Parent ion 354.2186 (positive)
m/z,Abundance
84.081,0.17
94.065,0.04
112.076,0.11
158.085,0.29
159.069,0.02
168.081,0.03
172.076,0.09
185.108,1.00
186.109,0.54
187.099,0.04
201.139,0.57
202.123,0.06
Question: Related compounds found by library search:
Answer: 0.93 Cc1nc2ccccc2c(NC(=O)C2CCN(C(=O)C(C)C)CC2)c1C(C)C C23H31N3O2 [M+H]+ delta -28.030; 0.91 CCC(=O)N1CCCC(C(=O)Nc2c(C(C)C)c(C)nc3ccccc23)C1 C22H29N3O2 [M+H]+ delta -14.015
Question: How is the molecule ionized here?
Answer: [M+H]+
Question: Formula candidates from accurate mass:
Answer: C21H27N3O2 (+2.8 ppm), C16H25F2N7 (-7.4 ppm), C18H28F5N (-8.1 ppm), C14H32N3O5P (+9.5 ppm); 31 CHNOPSFCl formulas within 10 ppm
Question: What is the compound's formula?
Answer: C21H27N3O2
Question: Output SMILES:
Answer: CC(=O)N1CCC(C(=O)Nc2c(C(C)C)c(C)nc3ccccc23)CC1
Question: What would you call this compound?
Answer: 1-acetyl-N-[2-methyl-3-(propan-2-yl)quinolin-4-yl]piperidine-4-carboxamide
Question: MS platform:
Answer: Bruker timsTOF Pro 2
Question: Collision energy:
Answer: 60 eV
Question: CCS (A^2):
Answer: 189.7
